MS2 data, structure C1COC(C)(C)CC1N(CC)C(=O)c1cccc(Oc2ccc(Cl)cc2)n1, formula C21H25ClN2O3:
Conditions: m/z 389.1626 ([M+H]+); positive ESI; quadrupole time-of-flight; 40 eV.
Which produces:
<mzs>83.0864 204.0215 222.0323 231.0324 232.0165 259.0638 277.0747</mzs>
<intensities>11 100 15 48 11 25 14</intensities>
<assignment>"C6H11+" "C11H7ClNO+" "" "C12H8ClN2O+" "C12H7ClNO2+" "C14H12ClN2O+" "C14H14ClN2O2+"</assignment>
